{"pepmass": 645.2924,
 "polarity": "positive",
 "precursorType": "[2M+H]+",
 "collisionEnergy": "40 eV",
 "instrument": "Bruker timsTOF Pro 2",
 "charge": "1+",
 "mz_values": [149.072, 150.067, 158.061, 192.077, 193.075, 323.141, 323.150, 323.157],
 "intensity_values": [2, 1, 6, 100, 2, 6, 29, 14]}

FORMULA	C18H18N4O2
SMILES	Cc1ccc2cc(C(=O)N3CCc4c(ncn(C)c4=O)C3)[nH]c2c1
